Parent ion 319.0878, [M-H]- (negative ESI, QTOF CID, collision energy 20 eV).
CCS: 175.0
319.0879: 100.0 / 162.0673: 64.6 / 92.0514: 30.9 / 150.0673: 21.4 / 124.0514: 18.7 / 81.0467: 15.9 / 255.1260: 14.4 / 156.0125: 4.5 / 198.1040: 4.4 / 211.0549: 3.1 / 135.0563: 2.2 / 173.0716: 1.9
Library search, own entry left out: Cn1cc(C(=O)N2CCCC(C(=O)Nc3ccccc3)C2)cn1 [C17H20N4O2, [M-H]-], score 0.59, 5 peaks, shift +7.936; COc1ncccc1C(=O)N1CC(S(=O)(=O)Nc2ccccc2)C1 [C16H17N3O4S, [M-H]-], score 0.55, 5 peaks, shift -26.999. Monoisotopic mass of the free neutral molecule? 320.0943. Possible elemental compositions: C14H22ClO4P (+2.0 ppm), C14H16N4O3S (+2.4 ppm), C11H15ClF2N6O (-4.1 ppm); 74 CHNOPSFCl formulas within 10 ppm. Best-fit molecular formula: C14H16N4O3S. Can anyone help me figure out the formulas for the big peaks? 211.0549 C9H11N2O2S-; 162.0673 C8H8N3O-; 156.0125 C6H6NO2S-; 150.0673 C7H8N3O-; 124.0514 C5H6N3O-; 92.0514 C6H6N-; 81.0467 C4H5N2-. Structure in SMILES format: Cc1cc(C(=O)N2CC(S(=O)(=O)Nc3ccccc3)C2)[nH]n1.
